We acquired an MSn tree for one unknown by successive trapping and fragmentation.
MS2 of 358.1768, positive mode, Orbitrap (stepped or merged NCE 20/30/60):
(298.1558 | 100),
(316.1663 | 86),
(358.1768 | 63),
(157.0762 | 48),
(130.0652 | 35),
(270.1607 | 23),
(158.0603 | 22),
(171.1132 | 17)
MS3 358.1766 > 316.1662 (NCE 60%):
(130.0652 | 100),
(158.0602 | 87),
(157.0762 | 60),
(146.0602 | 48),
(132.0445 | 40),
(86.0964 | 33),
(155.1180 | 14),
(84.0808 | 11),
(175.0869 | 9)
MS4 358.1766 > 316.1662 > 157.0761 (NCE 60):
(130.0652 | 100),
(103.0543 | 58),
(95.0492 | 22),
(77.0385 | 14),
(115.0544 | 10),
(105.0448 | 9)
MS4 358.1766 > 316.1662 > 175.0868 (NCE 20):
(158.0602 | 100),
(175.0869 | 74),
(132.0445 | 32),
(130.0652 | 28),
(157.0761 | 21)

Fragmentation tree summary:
C19H24N3O4+ -(C2H2O)-> C17H22N3O3+ -(C7H13NO3)-> C10H9N2+
C19H24N3O4+ -(C2H2O)-> C17H22N3O3+ -(C7H11NO2)-> C10H11N2O+
{"adduct": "[M+H]+", "formula": "C19H23N3O4", "class": "Organoheterocyclic compounds > Indoles and derivatives > Pyrroloindoles", "smiles": "CC(=O)N1c2ccccc2C2(O)CC3C(=O)NC(CC(C)C)C(=O)N3C12", "name": "Protubonine A"}
